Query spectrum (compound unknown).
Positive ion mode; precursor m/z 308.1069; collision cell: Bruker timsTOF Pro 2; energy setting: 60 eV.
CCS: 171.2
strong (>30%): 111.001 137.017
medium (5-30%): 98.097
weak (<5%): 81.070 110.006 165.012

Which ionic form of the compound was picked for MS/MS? [M+H]+. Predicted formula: C14H17N3O3S. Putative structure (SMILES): O=C(Cc1cn2ccsc2n1)NC1(C(=O)O)CCCCC1. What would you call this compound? 1-(2-{imidazo[2,1-b][1,3]thiazol-6-yl}acetamido)cyclohexane-1-carboxylic acid.
